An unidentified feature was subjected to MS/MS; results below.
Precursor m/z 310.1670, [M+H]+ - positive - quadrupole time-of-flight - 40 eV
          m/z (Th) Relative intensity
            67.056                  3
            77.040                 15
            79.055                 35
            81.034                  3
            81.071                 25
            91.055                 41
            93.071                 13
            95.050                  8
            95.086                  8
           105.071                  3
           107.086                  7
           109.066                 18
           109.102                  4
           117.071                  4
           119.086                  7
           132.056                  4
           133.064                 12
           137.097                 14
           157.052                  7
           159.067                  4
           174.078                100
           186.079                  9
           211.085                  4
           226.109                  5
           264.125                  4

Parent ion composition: C17H20N5O+
List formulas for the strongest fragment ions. 174.078 C8H8N5+; 109.066 C7H9O+; 91.055 C7H7+; 81.071 C6H9+; 79.055 C6H7+
What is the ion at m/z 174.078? C8H8N5+
Empirical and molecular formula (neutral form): C17H19N5O
Contained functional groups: aniline nitrogen; pyrimidine
Can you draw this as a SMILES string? c1cnc(-c2ccnc(NC3C4CCOC4C34CCC4)n2)cn1
